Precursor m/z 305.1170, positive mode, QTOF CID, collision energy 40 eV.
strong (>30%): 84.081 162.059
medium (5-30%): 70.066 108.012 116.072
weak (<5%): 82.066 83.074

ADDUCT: [M+H]+
FORMULA: C12H20N2O5S
SMILES: CS(=O)(=O)N1CCCC(C(=O)N2CCCC2C(=O)O)C1
NAME: 1-(1-methanesulfonylpiperidine-3-carbonyl)pyrrolidine-2-carboxylic acid
